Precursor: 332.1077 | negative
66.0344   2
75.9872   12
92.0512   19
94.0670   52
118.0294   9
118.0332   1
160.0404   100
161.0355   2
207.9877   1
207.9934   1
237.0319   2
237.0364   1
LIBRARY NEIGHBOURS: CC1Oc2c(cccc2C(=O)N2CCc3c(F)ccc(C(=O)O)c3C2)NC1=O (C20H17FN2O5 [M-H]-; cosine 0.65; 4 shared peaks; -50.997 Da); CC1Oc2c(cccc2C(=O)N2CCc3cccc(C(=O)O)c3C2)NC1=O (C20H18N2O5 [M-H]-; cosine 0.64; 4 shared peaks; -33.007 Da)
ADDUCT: [M-H]-
CANDIDATE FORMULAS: C16H19N3O3S (+0.8 ppm), C9H25ClN5O2PS (-1.6 ppm), C14H21FNO5P (+2.5 ppm), C10H22Cl2FN5O2 (+4.6 ppm), C9H19F3N5O3P (-8.4 ppm); 64 CHNOPSFCl formulas within 10 ppm
FORMULA: C16H19N3O3S
PRECURSOR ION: C16H18N3O3S-
FRAGMENTS: 118.0294 C7H4NO-; 94.0670 C6H8N-; 92.0512 C6H6N-; 75.9872 CH2NOS-
GROUPS: amide, nitrile, benzene ring
SMILES: CS(C)(=O)=NC(=O)c1ccc(NC(=O)C2(C#N)CCCC2)cc1
INSTRUMENT: Bruker timsTOF Pro 2
COLLISION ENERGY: 40 eV
CCS: 190.7
